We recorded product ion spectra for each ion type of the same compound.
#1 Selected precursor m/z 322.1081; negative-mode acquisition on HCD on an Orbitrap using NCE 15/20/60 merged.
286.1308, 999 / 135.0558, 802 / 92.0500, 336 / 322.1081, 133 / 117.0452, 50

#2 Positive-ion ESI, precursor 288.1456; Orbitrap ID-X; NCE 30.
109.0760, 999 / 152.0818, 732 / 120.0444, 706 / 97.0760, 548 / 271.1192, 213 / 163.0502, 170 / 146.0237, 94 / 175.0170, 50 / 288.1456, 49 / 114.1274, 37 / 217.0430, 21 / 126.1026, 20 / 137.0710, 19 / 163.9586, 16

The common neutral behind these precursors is 287.1387 from 322.1081 as [M+Cl]-, 287.1383 from 288.1456 as [M+H]+.
1. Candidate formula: C14H17N5O2
2. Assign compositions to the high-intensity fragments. from the [M+Cl]- precursor, 286.1308 C14H16N5O2-; 135.0558 C7H7N2O-; 117.0452 C7H5N2-; 92.0500 C6H6N-
3. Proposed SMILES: Cc1cc(CNC(=O)Nc2ccc(C(N)=O)cc2)n(C)n1
